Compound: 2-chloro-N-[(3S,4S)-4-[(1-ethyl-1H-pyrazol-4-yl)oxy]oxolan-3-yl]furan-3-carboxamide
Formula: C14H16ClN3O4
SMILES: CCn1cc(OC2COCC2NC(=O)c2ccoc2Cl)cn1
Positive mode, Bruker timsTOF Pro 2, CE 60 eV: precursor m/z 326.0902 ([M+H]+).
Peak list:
over 30%: m/z 86.9637	128.9740
5 to 30%: m/z 72.9845	100.9794	113.0712
up to 5%: m/z 80.0500	85.0401	97.0402
CCS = 170.7
